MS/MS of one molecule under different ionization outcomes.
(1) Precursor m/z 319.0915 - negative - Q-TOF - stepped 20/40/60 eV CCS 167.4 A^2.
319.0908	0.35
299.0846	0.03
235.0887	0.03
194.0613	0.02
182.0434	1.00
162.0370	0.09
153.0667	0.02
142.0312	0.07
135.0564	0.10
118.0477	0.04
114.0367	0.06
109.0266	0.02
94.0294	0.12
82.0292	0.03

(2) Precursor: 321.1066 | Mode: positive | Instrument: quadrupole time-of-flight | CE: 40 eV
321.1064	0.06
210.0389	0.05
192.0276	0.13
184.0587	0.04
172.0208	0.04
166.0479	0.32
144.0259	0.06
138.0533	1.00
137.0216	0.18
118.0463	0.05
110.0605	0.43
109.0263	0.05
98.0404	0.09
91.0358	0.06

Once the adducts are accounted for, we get 320.0988 from 319.0915 as [M-H]-, 320.0993 from 321.1066 as [M+H]+.
Q: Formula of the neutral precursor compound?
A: C13H15F3N2O4
Q: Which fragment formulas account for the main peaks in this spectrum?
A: from the [M-H]- precursor, 182.0434 C6H7F3NO2-, 162.0370 C6H6F2NO2-, 142.0312 C6H5FNO2-, 135.0564 C7H7N2O-, 94.0294 C5H4NO-
Q: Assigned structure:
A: FC(F)(F)C1CN(C(=O)Cc2c(C)noc2C)CC1C(=O)O
